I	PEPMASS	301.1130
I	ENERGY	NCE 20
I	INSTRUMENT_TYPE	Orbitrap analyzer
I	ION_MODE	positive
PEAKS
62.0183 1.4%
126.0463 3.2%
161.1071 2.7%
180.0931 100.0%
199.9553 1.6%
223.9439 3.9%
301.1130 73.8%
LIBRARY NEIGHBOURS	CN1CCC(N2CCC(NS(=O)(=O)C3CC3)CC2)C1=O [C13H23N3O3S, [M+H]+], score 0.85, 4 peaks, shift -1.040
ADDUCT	[M+H]+
FORMULA	C12H17FN4O2S
PRECURSOR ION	C12H18FN4O2S+
FRAGMENTS	180.0931 C9H11FN3+; 126.0463 C5H5FN3+
GROUPS	sulfonamide, piperidine, pyrimidine, aryl fluoride
SMILES	O=S(=O)(NC1CCCN(c2ncc(F)cn2)C1)C1CC1
NAME	N-[1-(5-fluoropyrimidin-2-yl)piperidin-3-yl]cyclopropanesulfonamide
